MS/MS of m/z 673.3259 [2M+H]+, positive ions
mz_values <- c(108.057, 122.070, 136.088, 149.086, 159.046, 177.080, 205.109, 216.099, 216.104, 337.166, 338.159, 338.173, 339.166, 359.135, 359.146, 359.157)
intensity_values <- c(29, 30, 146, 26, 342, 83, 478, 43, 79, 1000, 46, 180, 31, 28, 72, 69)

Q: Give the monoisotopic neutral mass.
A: 336.1586
Q: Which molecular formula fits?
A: C19H20N4O2
Q: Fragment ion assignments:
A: 337.166 C19H21N4O2+, 216.104 C13H14NO2+, 205.109 C10H13N4O+, 159.046 C10H7O2+, 136.088 C7H10N3+
Q: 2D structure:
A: Cc1cccc2cc(C(=O)N3CCCN(c4cccnn4)CC3)oc12
Q: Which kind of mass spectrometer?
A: Bruker timsTOF Pro 2
Q: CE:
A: 60 eV
Q: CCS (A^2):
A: 246.2
